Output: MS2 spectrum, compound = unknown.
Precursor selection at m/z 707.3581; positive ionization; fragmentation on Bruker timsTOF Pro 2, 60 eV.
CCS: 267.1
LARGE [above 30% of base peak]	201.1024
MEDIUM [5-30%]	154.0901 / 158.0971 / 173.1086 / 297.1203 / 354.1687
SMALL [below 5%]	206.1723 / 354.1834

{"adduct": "[2M+H]+", "formula": "C20H23N3O3", "smiles": "CC(C)c1ccoc1C(=O)NC1CC(=O)N(C2CC2)C1c1cccnc1"}
